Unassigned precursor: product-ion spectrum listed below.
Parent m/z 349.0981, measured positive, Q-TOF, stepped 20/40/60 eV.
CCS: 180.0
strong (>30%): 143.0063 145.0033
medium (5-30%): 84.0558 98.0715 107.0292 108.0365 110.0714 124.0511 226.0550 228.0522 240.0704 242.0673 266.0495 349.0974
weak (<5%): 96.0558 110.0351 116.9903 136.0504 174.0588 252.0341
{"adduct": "[M+H]+", "neutral_mass": "348.0902", "precursor_ion": "C15H15ClFN6O+", "fragments": "226.0550 C10H10ClFN3+; 143.0063 C7H5ClF+; 124.0511 C5H6N3O+; 107.0292 C7H4F+; 84.0558 C3H6N3+", "formula": "C15H14ClFN6O", "rdbe": "11", "groups": "urea; benzene ring; pyrazole; aryl fluoride; aryl chloride", "smiles": "Cn1cc(NC(=O)Nc2ccnn2Cc2ccc(Cl)c(F)c2)cn1"}
